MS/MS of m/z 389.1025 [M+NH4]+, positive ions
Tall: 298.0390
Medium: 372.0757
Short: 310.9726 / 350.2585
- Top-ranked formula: C15H15ClFN3O5
- Best-matching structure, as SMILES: CCOC(=O)C(C)Oc1cc(-n2c(=O)cnn(C)c2=O)c(F)cc1Cl
- Instrument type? Orbitrap ID-X
- CE: 15% (normalized)
